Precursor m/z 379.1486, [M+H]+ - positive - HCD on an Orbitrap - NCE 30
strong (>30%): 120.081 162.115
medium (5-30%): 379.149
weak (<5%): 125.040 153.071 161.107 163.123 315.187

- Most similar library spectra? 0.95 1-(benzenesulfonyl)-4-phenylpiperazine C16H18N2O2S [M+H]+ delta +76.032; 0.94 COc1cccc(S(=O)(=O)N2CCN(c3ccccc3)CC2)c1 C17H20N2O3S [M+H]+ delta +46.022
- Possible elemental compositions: C19H23FN2O3S (0.0 ppm), C12H23N6O6P (-0.9 ppm), C16H30ClF3S2 (-4.3 ppm), C24H20F2O2 (-4.8 ppm); 62 CHNOPSFCl formulas within 5 ppm
- What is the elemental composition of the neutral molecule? C19H23FN2O3S
- SMILES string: N1(c2ccccc2)CCN(S(=O)(=O)CCCOc2ccc(F)cc2)CC1
